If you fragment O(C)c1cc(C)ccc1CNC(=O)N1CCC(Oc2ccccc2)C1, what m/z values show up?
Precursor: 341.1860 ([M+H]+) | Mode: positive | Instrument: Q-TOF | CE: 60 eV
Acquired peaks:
30-100%: m/z 105.0702 [C8H9+],79.0548 [C6H7+],77.0392 [C6H5+]
5-30%: m/z 135.0807 [C9H11O+],119.0495 [C8H7O+],107.0497 [C7H7O+],103.0548 [C8H7+],91.0547 [C7H7+]
0-5%: m/z 162.0553 [C9H8NO2+],147.0811 [C10H11O+],132.0571 [C9H8O+],107.0863 [C8H11+],93.0338 [C6H5O+]
